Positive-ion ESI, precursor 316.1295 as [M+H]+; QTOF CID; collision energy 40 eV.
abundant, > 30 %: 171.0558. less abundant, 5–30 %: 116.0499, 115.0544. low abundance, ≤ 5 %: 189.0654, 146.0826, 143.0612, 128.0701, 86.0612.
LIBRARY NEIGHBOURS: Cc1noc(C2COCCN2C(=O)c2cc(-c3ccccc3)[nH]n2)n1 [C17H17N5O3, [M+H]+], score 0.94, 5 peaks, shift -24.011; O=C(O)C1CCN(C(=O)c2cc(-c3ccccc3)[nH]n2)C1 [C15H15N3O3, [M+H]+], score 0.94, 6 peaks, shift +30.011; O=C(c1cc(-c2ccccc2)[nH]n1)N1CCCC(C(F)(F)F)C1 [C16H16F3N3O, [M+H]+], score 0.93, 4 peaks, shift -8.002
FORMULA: C16H17N3O4
FRAGMENTS: 171.0558 C10H7N2O+
RDBE: 10
SMILES: c1(-c2ccccc2)cc(C(=O)N2CCOC(CC(=O)O)C2)n[nH]1
